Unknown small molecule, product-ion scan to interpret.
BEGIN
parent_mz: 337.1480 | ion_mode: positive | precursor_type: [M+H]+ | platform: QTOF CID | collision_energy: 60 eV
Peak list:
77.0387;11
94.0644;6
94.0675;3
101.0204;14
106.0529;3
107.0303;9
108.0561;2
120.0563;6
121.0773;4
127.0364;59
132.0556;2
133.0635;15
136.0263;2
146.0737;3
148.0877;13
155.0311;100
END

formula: C16H18F2N4O2
smiles: c1(C2CC(O)C(CNC(=O)c3c(F)ccc(C)c3F)C2)nnc[nH]1
name: 2,6-difluoro-N-{[(1S,2S,4R)-2-hydroxy-4-(4H-1,2,4-triazol-3-yl)cyclopentyl]methyl}-3-methylbenzamide
